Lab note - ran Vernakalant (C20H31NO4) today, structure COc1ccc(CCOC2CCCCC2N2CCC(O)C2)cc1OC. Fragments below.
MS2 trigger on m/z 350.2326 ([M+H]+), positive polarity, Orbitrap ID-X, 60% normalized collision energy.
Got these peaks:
strong (>30%): 150.0675 [C9H10O2+] 165.0911 [C10H13O2+] 168.1384 [C10H18NO+]
medium (5-30%): 70.0649 [C4H8N+] 81.0696 [C6H9+] 86.0598 [C4H8NO+] 100.0754 [C5H10NO+] 150.1277 [C10H16N+]
